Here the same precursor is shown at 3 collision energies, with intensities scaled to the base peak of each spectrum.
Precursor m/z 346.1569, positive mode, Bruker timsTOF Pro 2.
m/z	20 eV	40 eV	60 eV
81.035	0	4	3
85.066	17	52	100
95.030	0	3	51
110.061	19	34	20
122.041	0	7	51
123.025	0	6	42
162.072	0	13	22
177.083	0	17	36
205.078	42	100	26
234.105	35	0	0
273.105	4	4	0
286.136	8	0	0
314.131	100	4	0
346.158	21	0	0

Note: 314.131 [C17H17FN3O2+] is the top peak at low CE, replaced by 85.066 [C5H9O+] once the energy is high.
How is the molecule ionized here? [M+H]+. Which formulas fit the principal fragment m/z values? 314.131 C17H17FN3O2+; 234.105 C12H13FN3O+; 205.078 C11H10FN2O+; 177.083 C10H10FN2+; 95.030 C6H4F+; 85.066 C5H9O+. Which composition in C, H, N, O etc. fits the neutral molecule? C18H20FN3O3. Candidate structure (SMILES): COC1(C(=O)N2CC(C)(c3nnc(-c4cccc(F)c4)o3)C2)CCC1.
